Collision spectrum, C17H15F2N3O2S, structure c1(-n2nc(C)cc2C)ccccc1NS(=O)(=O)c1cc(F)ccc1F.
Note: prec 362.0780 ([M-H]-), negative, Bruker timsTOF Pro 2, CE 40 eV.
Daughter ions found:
• moz = 93.0153, ab = 5
• moz = 95.0621, ab = 5
• moz = 113.0213, ab = 22, assignment = C6H3F2-
• moz = 129.0161, ab = 13
• moz = 169.0781, ab = 5
• moz = 176.9828, ab = 2, assignment = C6H3F2O2S-
• moz = 186.1036, ab = 100, assignment = C11H12N3-
• moz = 198.0608, ab = 3
• moz = 223.0675, ab = 2
• moz = 235.0683, ab = 7
• moz = 278.1106, ab = 10
• moz = 298.1174, ab = 14
• moz = 342.0732, ab = 7, assignment = C17H13FN3O2S-
• moz = 362.0803, ab = 33, assignment = C17H14F2N3O2S-
